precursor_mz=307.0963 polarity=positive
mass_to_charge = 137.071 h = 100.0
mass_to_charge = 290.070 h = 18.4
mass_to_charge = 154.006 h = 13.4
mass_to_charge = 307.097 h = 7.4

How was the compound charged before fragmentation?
[M+H]+
Top-ranked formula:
C14H15ClN4O2
Main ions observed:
290.070 C14H13ClN3O2+; 154.006 C7H5ClNO+; 137.071 C7H9N2O+
Identify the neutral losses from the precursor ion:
H3N (ammonia) to 290.070
Which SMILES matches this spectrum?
CCCc1cc(C(=O)Nc2ccc(Cl)c(C(N)=O)c2)[nH]n1
Instrument:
Bruker timsTOF Pro 2
Energy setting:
20 eV
CCS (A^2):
195.1
